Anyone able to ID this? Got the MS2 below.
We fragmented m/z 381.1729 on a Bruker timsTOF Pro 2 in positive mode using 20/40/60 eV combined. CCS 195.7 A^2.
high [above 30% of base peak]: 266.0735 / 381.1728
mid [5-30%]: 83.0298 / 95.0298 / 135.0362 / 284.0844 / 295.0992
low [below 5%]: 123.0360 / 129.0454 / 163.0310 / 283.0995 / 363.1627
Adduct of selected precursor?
[M+H]+
Which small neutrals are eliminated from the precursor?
H2O (water) to 363.1627
Best-fit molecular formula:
C21H21FN4O2
Can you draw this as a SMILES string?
c1cc(-n2nc(C(=O)N3CC(C(C)(C)O)C3)nc2-c2ccccc2)ccc1F
